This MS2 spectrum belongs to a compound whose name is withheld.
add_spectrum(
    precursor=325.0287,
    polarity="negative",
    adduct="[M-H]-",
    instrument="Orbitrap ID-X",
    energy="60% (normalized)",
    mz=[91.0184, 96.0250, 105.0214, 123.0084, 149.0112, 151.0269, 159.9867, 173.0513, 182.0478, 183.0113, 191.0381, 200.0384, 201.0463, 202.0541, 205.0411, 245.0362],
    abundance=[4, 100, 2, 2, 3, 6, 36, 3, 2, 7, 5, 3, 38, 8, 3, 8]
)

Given [M-H]-, one obtains M = 325.0287 + 1.0073 = 326.0360 Da.
5 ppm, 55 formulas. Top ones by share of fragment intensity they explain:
C8H12ClFN6O3S -1.3 ppm, 96%
C9H16ClN4O3PS -2.9 ppm, 100%
C13H11FN2O5S -4.0 ppm, 100%
Coverage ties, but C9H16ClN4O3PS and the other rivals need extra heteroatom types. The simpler C13H11FN2O5S is right (-4.0 ppm; RDBE 9).
Main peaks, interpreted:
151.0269 C7H5NO3-, loss of C6H5FNO2S
149.0112 C7H3NO3-, loss of C6H7FNO2S
96.0250 C5H3FN-, loss of C8H7NO5S
91.0184 C6H3O-, loss of C7H7FN2O4S
Each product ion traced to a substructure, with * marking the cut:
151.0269 *Nc1cc(C(=O)O)ccc1O*
149.0112 *Nc1cc(C(=O)O)ccc1O*
96.0250 *c1cncc(F)c1
The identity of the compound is c1(C(=O)O)ccc(OC)c(NS(=O)(=O)c2cncc(F)c2)c1, formula C13H11FN2O5S.
